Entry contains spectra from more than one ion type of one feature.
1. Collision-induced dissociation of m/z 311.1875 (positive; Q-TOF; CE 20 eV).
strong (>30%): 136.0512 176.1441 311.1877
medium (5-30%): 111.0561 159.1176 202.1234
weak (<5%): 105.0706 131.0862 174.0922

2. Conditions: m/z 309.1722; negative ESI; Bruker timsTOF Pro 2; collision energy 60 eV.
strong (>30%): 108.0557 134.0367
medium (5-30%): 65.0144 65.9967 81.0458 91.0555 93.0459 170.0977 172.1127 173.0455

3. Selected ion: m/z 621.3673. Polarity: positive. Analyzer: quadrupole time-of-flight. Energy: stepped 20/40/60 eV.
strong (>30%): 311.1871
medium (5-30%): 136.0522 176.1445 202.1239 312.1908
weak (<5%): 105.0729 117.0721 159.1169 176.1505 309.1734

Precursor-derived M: 310.1802 from 311.1875 as [M+H]+; 310.1795 from 309.1722 as [M-H]-; 310.1800 from 621.3673 as [2M+H]+.
Formula: C18H22N4O
Fragments: from the [2M+H]+ precursor, 311.1871 C18H23N4O+; 202.1239 C13H16NO+; 176.1445 C12H18N+; 136.0522 C6H6N3O+
Smiles: Cc1ccccc1C1CCN(C(=O)Nc2ccnnc2C)CC1
